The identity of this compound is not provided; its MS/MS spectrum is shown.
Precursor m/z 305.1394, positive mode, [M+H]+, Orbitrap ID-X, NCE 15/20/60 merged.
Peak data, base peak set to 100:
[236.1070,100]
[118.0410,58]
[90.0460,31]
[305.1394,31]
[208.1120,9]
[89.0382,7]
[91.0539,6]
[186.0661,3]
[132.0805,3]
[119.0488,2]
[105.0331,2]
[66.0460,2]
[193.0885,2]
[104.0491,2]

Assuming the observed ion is [M+H]+, M is 305.1394 - 1.0073 = 304.1321 Da.
Formula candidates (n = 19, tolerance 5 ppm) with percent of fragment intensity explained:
C8H14F2N10O +0.4 ppm, 100%
C18H16N4O -0.9 ppm, 100%
C15H17FN4O2 -4.7 ppm, 100%
Tied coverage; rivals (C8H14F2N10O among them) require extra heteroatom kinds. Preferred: C18H16N4O, -0.9 ppm, RDBE 13.
What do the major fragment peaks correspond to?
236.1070 C16H14NO+, loss of C2H3N3
208.1120 C15H14N+, loss of C3H3N3O
186.0661 C10H8N3O+, loss of C8H9N
132.0805 C9H10N+, loss of C9H7N3O
91.0539 C7H7+, loss of C11H10N4O; benzyl/tropylium
90.0460 C7H6+, loss of C11H11N4O
89.0382 C7H5+, loss of C11H12N4O
The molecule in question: 1-{4-[(1H-1,2,4-TRIAZOL-1-YL)METHYL]BENZOYL}-2,3-DIHYDRO-1H-INDOLE (C18H16N4O), SMILES O=C(c1ccc(Cn2cncn2)cc1)N1CCc2ccccc21.
